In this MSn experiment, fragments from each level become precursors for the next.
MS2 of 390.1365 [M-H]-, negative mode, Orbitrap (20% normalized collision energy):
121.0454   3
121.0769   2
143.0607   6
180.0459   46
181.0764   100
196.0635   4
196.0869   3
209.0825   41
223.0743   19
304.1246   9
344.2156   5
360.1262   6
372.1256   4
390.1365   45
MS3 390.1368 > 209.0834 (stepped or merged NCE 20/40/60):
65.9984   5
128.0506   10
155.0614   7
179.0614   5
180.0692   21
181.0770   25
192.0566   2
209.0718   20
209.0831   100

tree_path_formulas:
C21H17FN5O2- -(C9H8FNO2)-> C12H9N4-
1. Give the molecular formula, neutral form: C21H18FN5O2
2. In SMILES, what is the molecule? Cc1c(C(=O)NC(CO)c2ccc(F)cc2)nnn1-c1cccc2cnccc12
